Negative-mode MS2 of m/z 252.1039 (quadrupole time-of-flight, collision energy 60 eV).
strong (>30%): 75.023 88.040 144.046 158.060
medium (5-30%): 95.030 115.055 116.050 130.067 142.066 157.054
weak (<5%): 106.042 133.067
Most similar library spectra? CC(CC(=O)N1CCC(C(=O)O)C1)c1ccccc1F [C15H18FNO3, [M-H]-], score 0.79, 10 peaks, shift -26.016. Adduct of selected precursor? [M-H]-. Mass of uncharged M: 253.1114. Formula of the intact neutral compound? C13H16FNO3. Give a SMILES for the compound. CC(Cc1ccccc1F)C(=O)NC(C)C(=O)O.
